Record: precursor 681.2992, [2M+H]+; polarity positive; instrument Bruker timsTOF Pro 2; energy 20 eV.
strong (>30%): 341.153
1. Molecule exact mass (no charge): 340.1457
2. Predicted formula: C16H24N2O4S
3. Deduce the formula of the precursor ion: C32H49N4O8S2+
